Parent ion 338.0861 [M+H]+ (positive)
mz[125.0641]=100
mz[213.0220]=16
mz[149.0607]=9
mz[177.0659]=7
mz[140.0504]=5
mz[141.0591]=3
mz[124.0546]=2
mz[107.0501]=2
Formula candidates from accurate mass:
C16H16FNO4S (+1.2 ppm), C12H21ClN3O2PS (+2.3 ppm), C17H12FN5S (-2.7 ppm), C15H15NO8 (-2.8 ppm), C9H13F2N7O3S (+5.8 ppm); 82 CHNOPSFCl formulas within 10 ppm
Based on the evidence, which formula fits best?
C16H16FNO4S
PRECURSOR_FORMULA:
C16H17FNO4S+
Compound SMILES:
Cc1ccc(F)c(NS(=O)(=O)c2ccc(CCC(=O)O)cc2)c1
Instrument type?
Bruker timsTOF Pro 2
Collision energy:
20 eV
CCS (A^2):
164.2
